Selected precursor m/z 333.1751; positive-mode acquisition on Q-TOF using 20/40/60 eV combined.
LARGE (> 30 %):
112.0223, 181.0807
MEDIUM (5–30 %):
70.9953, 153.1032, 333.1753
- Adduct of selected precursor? [M+H]+
- Computed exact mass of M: 332.1671
- Determine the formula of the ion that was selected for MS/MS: C17H25N4OS+
- Fragment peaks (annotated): 181.0807 C9H13N2S+, 153.1032 C8H13N2O+, 112.0223 C5H6NS+
- Which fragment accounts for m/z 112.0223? C5H6NS+
- Lost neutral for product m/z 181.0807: C8H12N2O
- What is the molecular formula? C17H24N4OS
- Equivalents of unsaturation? 8
- What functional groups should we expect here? tertiary amine; pyridine; pyrrolidine; thiazole
- Canonical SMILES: c1c(OC2CCN(Cc3csc(C)n3)C2)ccnc1CN(C)C
